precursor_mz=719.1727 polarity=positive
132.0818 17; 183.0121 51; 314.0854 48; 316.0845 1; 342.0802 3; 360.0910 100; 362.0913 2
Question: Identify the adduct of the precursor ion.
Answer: [2M+H]+
Question: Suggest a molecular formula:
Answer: C18H17NO5S
Question: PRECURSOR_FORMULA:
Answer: C36H35N2O10S2+
Question: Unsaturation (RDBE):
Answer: 11
Question: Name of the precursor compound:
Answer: 2-(3-methanesulfonylbenzoyl)-1,2,3,4-tetrahydroisoquinoline-3-carboxylic acid
Question: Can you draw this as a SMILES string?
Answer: CS(=O)(=O)c1cccc(C(=O)N2Cc3ccccc3CC2C(=O)O)c1
Question: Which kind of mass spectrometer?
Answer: Bruker timsTOF Pro 2
Question: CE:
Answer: 20/40/60 eV combined
Question: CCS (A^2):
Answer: 255.4
